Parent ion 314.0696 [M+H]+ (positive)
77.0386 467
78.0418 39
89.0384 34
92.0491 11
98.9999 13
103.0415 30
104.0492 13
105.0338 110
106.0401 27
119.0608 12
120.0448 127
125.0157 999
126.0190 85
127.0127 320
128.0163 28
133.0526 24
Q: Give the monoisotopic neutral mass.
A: 313.0618
Q: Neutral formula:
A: C16H12ClN3O2
Q: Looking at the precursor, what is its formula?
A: C16H13ClN3O2+
Q: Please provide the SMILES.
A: O=C(Cc1ccc(Cl)cc1)Nc1nonc1-c1ccccc1
Q: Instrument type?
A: Bruker timsTOF Pro 2
Q: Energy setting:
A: 40 eV
Q: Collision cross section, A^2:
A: 163.1
